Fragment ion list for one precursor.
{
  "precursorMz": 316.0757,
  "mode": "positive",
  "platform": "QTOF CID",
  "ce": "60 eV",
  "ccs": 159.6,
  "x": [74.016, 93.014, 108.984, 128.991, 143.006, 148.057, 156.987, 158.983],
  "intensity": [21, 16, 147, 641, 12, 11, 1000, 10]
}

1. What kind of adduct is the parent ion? [M+H]+
2. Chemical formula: C14H15ClFNO4
3. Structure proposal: COCC1(C(=O)O)CCCN1C(=O)c1c(F)cccc1Cl
